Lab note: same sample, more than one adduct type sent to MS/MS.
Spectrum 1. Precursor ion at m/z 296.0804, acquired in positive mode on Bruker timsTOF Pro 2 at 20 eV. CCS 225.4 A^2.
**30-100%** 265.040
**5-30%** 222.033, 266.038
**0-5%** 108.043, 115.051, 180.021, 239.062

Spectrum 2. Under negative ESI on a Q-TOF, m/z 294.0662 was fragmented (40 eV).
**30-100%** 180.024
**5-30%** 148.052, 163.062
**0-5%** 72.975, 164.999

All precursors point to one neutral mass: 295.0731 from 296.0804 as [M+H]+, 295.0735 from 294.0662 as [M-H]-.
{"formula": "C11H13N5O3S", "fragments": "from the [M-H]- precursor, 180.024 C7H6N3OS-, 148.052 C7H6N3O-, 72.975 C2HOS-", "smiles": "CNC(=O)NC(=O)CSc1nnc(-c2ccco2)n1C"}
